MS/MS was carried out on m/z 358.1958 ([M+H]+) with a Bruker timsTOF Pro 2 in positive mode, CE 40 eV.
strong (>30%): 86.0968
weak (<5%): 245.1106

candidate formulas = C16H30ClF2NO3 (+0.8 ppm), C17H25F6N (-1.7 ppm), C20H27N3OS (+2.9 ppm), C11H27N5O8 (+7.2 ppm); 45 CHNOPSFCl formulas within 10 ppm
formula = C20H27N3OS
rdbe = 9
smiles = CC(C)N(C)CC(=O)N(C)c1nc2c(s1)CC(c1ccccc1)CC2
name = N-methyl-2-[methyl(propan-2-yl)amino]-N-(6-phenyl-4,5,6,7-tetrahydro-1,3-benzothiazol-2-yl)acetamide
